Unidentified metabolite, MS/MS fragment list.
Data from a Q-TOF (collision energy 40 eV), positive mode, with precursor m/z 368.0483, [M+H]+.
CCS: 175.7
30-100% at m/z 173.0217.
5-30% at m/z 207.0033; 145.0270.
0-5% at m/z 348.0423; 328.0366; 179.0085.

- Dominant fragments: 348.0423 C16H9F3N3OS+; 207.0033 C9H4FN2OS+; 173.0217 C8H4F3O+
- Name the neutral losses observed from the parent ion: FH (hydrogen fluoride) to 348.0423
- Neutral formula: C16H9F4N3OS
- RDBE: 12
- Identify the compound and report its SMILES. O=C(Nc1nc(-c2ccc(F)cc2)ns1)c1ccccc1C(F)(F)F
